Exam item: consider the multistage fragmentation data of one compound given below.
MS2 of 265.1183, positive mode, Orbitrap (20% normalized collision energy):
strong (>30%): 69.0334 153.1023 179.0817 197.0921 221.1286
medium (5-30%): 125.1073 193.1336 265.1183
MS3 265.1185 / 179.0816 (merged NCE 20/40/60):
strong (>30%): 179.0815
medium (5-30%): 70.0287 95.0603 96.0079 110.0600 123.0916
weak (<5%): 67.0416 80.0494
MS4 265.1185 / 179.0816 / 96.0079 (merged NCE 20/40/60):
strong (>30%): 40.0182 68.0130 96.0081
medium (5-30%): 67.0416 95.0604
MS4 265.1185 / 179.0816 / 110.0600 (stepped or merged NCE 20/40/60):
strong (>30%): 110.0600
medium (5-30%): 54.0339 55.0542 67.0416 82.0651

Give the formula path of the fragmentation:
C13H17N2O4+, minus C4H6O2 gives C9H11N2O2+, minus C5H9N gives C4H2NO2+
C13H17N2O4+, minus C4H6O2 gives C9H11N2O2+, minus C3H3NO gives C6H8NO+
How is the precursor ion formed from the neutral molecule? [M+H]+. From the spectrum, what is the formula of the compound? C13H16N2O4. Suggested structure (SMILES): O=C(O)c1ncoc1C1CCCN(C(=O)C2CC2)C1.
